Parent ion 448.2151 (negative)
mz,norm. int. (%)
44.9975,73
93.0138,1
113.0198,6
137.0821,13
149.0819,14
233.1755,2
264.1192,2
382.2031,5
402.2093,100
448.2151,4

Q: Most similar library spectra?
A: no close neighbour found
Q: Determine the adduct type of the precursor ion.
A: [M+HCOO]-
Q: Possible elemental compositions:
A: C17H36Cl2FN3O2 (+0.1 ppm), C21H35F2NS2 (-2.5 ppm), C21H27F2N5O (-3.6 ppm); 30 CHNOPSFCl formulas within 5 ppm
Q: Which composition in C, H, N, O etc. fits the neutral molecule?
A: C21H27F2N5O
Q: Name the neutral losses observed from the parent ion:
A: CH2O2 (formic acid from the adduct) to 402.2093
Q: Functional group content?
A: amide; benzene ring; piperidine; pyrimidine; aryl fluoride
Q: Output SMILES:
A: CCNc1cc(N2CCCC(CCC(=O)NCc3cc(F)cc(F)c3)C2)ncn1
Q: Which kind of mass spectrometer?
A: Orbitrap ID-X, MSn scans merged into one pseudo-MS2
Q: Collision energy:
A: NCE 15/20/40/60 merged
